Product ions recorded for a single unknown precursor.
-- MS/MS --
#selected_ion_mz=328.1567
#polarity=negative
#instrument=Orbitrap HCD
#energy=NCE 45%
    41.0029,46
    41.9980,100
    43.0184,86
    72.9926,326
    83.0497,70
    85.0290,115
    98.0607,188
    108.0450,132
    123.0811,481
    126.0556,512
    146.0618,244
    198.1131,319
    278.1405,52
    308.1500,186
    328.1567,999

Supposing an [M-H]- ion, M works out to 328.1567 + 1.0073 = 329.1640 Da.
Against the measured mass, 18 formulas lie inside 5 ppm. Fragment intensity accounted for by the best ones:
C16H24FNO5 +0.4 ppm, 100%
C14H26F3NO2S +1.0 ppm, 95%
C9H24FN7O3S -1.7 ppm, 95%
C10H25FN5O4P +3.5 ppm, 87%
C19H23NO4 +3.9 ppm, 83%
best_formula=C16H24FNO5 ppm_error=+0.4 rdbe=5
Top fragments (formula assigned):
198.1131 C10H16NO3-, loss of C6H7FO2
146.0618 C6H9FNO2-, loss of C10H14O3
126.0556 C6H8NO2-, loss of C10H15FO3
123.0811 C8H11O-, loss of C8H12FNO4
72.9926 C2HO3-, loss of C14H22FNO2
Fragment-to-structure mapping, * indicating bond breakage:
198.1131 *N1CCC(C2CCC(C(=O)O)O2)CC1
146.0618 *N(*)C(=O)C1(F)CCOCC1
72.9926 *OC(*)C(=O)O
Note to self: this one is O=C(O)C1CCC(C2CCN(C(=O)C3(F)CCOCC3)CC2)O1, C16H24FNO5.
